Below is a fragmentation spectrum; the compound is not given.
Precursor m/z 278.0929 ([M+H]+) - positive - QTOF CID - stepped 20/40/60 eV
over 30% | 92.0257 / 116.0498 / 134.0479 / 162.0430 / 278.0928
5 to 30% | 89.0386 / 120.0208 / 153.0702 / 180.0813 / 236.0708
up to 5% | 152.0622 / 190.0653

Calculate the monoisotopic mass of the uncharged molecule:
277.0851
What's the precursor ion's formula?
C16H12N3O2+
Fragmentation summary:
236.0708 C15H10NO2+, 162.0430 C8H6N2O2+, 134.0479 C7H6N2O+, 116.0498 C8H6N+, 89.0386 C7H5+
What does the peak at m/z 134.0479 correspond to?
C7H6N2O+
For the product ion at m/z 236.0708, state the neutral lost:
CH2N2
Which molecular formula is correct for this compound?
C16H11N3O2
What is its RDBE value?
13
Key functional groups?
nitrile; benzene ring
Proposed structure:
O(Cc1ccc(C#N)cc1)c1cccc(-c2nnco2)c1
